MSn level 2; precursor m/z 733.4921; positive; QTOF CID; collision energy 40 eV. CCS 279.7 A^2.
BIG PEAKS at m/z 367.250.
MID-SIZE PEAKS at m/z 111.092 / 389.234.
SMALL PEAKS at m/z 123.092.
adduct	[2M+H]+
formula	C22H30N4O
groups	urea, benzene ring, pyrazole
smiles	Cn1nc(C)c(CNC(=O)NC2CC3CCC(C)(C)c4cccc2c43)c1C
